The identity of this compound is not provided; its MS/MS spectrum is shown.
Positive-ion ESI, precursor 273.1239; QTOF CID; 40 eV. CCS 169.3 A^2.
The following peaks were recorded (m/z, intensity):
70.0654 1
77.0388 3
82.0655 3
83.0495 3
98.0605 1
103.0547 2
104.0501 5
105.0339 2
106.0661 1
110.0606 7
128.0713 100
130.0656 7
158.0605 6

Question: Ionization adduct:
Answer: [M+H]+
Question: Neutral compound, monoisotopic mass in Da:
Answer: 272.1161
Question: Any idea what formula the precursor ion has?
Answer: C15H17N2O3+
Question: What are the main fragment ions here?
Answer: 158.0605 C10H8NO+, 130.0656 C9H8N+, 128.0713 C6H10NO2+, 110.0606 C6H8NO+, 82.0655 C5H8N+
Question: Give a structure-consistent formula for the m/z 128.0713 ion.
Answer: C6H10NO2+
Question: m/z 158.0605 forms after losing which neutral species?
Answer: C5H9NO2
Question: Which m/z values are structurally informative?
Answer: 77.0388 = phenyl
Question: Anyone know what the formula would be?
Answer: C15H16N2O3
Question: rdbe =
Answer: 9
Question: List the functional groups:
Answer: carboxylic acid; tertiary amine; benzene ring; pyrrolidine
Question: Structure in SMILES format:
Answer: O=C(O)C1CCN(Cc2cc(-c3ccccc3)no2)C1
Question: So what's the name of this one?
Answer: 1-[(3-phenyl-1,2-oxazol-5-yl)methyl]pyrrolidine-3-carboxylic acid
